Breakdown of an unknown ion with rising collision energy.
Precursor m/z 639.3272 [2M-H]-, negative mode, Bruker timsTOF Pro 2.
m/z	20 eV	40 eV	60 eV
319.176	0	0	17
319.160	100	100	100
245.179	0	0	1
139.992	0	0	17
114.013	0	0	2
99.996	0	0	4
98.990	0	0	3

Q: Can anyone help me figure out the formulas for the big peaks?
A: 319.160 C16H23N4OS-; 139.992 C4H2N3OS-
Q: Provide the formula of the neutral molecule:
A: C16H24N4OS
Q: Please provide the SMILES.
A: CC(NC(=O)CSc1nnc[nH]1)C12CC3CC(CC(C3)C1)C2
